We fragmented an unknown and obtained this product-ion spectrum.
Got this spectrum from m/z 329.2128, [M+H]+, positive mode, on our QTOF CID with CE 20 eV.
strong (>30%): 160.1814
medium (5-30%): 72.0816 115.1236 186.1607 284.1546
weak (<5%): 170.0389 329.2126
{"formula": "C14H28N6OS", "smiles": "C(C)(C)c1nnc(NC(=O)N(CCN(C)C)CCN(C)C)s1"}
